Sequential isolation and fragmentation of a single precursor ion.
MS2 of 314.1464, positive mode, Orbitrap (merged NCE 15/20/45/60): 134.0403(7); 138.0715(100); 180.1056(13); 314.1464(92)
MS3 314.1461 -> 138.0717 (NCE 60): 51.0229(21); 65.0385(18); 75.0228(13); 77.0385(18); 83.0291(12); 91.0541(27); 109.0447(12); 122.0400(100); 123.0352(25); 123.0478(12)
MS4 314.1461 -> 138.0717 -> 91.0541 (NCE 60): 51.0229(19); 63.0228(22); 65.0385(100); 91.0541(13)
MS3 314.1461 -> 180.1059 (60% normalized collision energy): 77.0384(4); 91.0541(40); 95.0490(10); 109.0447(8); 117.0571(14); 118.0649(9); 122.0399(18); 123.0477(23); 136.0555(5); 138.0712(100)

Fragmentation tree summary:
C18H18F2N3+ -(C10H9FN2)-> C8H9FN+ -(CH2FN)-> C7H7+
C18H18F2N3+ -(C8H5FN)-> C10H13FN2+
Question: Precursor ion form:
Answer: [M+H]+
Question: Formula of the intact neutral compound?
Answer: C18H17F2N3
Question: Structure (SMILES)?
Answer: N#Cc1ccc(CN2CCN(c3ccccc3F)CC2)c(F)c1
Question: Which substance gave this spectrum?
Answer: 3-fluoro-4-{[4-(2-fluorophenyl)piperazin-1-yl]methyl}benzonitrile
